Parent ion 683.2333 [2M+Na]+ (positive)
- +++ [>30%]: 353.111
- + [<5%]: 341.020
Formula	C17H18N2O5
Fragments	353.111 C17H18N2NaO5+
Instrument	Bruker timsTOF Pro 2
Collision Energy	stepped 20/40/60 eV
Ccs	240.2
